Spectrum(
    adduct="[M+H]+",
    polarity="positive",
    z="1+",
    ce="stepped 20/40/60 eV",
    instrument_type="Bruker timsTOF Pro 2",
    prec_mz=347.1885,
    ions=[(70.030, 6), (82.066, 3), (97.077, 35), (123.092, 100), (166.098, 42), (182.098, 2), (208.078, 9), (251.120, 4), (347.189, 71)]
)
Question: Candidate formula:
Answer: C18H23FN4O2
Question: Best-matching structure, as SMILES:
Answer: Fc1cccc(C2CN(C(=O)NC(C)c3cn(C)nc3C)CCO2)c1
